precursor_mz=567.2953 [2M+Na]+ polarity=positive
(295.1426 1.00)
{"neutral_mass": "272.1525", "formula": "C16H20N2O2", "rdbe": "8", "instrument": "Bruker timsTOF Pro 2", "collision_energy": "stepped 20/40/60 eV", "ccs": "232.2"}
